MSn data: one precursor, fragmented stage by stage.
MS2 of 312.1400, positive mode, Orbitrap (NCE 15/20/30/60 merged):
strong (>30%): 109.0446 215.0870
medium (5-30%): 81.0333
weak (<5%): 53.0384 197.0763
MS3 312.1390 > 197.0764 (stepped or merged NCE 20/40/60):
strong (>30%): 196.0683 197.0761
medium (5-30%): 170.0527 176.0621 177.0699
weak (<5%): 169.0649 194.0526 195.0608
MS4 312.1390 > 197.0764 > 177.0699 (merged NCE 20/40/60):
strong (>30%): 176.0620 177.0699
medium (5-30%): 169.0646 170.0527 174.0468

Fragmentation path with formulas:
C19H19FNO2+ -(C5H9NO2)-> C14H10F+ -(FH)-> C14H9+
- What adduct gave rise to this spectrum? [M+H]+
- What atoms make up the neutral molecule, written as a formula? C19H18FNO2
- Write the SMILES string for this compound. C(NCc1ccccc1OCc1ccc(F)cc1)c1ccco1
